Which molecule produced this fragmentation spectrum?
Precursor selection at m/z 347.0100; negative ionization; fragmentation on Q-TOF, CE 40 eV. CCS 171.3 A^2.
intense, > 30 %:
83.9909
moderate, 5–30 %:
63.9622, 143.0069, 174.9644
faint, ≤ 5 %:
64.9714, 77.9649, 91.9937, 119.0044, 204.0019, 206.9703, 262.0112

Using [M-H]-, the arithmetic 347.0100 + 1.0073 gives 348.0173 Da for M.
formula_candidates=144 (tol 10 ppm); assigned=C13H14ClFN2O2S2; error=+1.0 ppm; rdbe=7
With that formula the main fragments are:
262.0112 C10H10ClFNO2S-, loss of C3H3NS
174.9644 C4H3N2O2S2-, loss of C9H10ClF
143.0069 C7H5ClF-, loss of C6H8N2O2S2
83.9909 C3H2NS-, loss of C10H11ClFNO2S
63.9622 O2S-, loss of C13H13ClFN2S
Here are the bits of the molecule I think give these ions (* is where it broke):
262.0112 *C(CC)NS(=O)(=O)Cc1ccc(F)c(Cl)c1
174.9644 *C(NS(*)(=O)=O)c1nccs1
143.0069 *Cc1ccc(F)c(Cl)c1
83.9909 *c1nccs1
The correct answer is 1-(3-chloro-4-fluorophenyl)-N-[1-(1,3-thiazol-2-yl)propyl]methanesulfonamide, C13H14ClFN2O2S2, SMILES Fc1ccc(CS(=O)(=O)NC(CC)c2nccs2)cc1Cl.
